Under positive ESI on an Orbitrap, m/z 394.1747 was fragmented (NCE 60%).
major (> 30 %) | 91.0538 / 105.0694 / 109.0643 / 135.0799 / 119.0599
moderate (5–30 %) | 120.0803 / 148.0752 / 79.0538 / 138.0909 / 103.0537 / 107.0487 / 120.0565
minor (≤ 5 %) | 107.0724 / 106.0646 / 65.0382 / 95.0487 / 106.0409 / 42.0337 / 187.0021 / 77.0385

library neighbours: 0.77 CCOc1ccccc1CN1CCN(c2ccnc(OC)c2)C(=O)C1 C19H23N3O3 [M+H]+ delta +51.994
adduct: [M+H]+
neutral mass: 393.1689
formula: C22H23N3O4
rdbe: 13
groups: amide; methoxy; benzene ring
smiles: COc1ccccc1CCNC(=O)c1nn(-c2ccccc2C)c(=O)cc1OC
